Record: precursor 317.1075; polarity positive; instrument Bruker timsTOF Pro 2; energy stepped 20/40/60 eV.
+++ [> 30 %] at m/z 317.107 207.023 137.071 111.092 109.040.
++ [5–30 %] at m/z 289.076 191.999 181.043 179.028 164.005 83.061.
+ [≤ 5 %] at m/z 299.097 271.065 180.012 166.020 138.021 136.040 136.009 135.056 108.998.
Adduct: [M+H]+
Formula: C15H16N4O2S
Smiles: CCn1nc(C)cc1C(=O)Nc1nc2ccc(OC)cc2s1
